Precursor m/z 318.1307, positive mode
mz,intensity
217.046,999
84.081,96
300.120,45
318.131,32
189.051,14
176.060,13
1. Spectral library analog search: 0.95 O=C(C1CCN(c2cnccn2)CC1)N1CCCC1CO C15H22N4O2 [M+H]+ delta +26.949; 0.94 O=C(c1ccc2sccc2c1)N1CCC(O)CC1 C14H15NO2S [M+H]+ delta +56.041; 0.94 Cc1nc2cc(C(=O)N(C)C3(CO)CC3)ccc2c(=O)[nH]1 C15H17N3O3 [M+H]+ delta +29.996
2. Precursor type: [M+H]+
3. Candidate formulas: C21H19NS (-1.3 ppm), C18H17F2NO2 (+2.2 ppm), C11H24ClNO7 (-2.2 ppm), C10H21F2N3O4S (+4.2 ppm), C18H20FNOS (-4.9 ppm); 25 CHNOPSFCl formulas within 5 ppm
4. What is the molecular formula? C18H17F2NO2
5. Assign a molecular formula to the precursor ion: C18H18F2NO2+
6. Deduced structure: O=C(c1cccc(-c2c(F)cccc2F)c1)N1CCCC(O)C1
7. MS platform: Orbitrap ID-X
8. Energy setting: NCE 30%
